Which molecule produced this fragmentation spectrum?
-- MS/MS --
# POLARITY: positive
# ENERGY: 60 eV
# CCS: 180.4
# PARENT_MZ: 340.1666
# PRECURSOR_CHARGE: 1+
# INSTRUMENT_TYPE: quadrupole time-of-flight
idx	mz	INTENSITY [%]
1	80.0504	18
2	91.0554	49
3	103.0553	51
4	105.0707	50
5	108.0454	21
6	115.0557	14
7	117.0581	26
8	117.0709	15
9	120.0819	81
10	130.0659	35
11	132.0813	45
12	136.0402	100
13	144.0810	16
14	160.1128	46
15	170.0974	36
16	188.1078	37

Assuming [M+H]+, subtracting the adduct gives 340.1666 - 1.0073 = 339.1593 Da for the neutral.
My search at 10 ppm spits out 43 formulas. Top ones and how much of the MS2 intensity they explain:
C16H22FN3O4 -0.3 ppm, 100%
C12H21N9OS +1.0 ppm, 100%
C19H21N3O3 +3.0 ppm, 100%
Equal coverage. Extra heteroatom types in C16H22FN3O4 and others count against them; C19H21N3O3 stands (+3.0 ppm, RDBE 11).
Main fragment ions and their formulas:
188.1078 C12H14NO+, loss of C7H8N2O2
170.0974 C12H12N+, loss of C7H10N2O3
160.1128 C11H14N+, loss of C8H8N2O3
136.0402 C7H6NO2+, loss of C12H16N2O
132.0813 C9H10N+, loss of C10H12N2O3
120.0819 C8H10N+, loss of C11H12N2O3
105.0707 C8H9+, loss of C11H13N3O3
103.0553 C8H7+, loss of C11H15N3O3
91.0554 C7H7+, loss of C12H15N3O3; benzyl/tropylium
Q: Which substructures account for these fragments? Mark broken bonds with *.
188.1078 *C(CN1CCCC1=O)c1ccccc1
136.0402 *C(=O)c1ccc(C)[nH]c1=O
120.0819 *CC(N*)c1ccccc1
105.0707 *CC(*)c1ccccc1
The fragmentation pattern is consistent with [nH]1c(C)ccc(C(=O)NC(CN2CCCC2=O)c2ccccc2)c1=O, formula C19H21N3O3.
